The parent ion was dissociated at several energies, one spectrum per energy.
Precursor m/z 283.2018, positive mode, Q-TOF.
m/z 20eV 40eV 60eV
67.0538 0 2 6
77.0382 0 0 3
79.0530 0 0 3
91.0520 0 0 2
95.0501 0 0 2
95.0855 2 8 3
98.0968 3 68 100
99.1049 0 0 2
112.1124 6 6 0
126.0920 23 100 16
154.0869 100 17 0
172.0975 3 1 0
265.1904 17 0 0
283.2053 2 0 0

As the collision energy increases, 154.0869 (C8H12NO2+) gives way to 98.0968 (C6H12N+) as the dominant ion.
1. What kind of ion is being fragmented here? [M+H]+
2. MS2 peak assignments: 265.1904 C15H25N2O2+; 154.0869 C8H12NO2+; 126.0920 C7H12NO+; 98.0968 C6H12N+
3. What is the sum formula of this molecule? C15H26N2O3
4. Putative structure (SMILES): C1CCCCC(=O)N1CC(=O)NCC1CCCCC1O
